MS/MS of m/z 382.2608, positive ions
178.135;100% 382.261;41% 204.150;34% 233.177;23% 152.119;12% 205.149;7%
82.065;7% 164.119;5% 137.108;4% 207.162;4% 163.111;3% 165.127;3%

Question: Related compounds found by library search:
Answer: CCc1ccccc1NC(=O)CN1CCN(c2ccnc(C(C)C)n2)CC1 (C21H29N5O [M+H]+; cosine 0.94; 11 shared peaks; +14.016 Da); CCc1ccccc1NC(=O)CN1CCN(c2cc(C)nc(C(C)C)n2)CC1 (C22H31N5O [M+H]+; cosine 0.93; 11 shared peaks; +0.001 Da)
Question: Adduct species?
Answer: [M+H]+
Question: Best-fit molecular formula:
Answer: C22H31N5O
Question: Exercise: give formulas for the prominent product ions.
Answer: 233.177 C13H21N4+, 204.150 C12H18N3+, 178.135 C10H16N3+, 152.119 C8H14N3+, 82.065 C5H8N+
Question: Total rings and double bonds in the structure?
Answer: 10
Question: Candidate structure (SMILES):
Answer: c1ccc(C)c(C)c1NC(=O)CN1CCN(c2cc(C)nc(C(C)C)n2)CC1
Question: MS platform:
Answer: Bruker timsTOF Pro 2
Question: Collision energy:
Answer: 40 eV
Question: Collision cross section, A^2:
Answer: 208.1
